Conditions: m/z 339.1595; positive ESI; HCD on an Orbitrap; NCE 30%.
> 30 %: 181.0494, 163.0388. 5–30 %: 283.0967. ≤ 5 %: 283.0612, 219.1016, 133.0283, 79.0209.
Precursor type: [M+H]+. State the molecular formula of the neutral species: C21H22O4. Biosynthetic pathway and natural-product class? Shikimates and Phenylpropanoids > Flavonoids. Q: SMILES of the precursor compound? Oc1ccc(C=CC(=O)c2ccc(OC)c(CC=C(C)C)c2O)cc1. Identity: 4-Hydroxyderricin. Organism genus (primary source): Angelica.
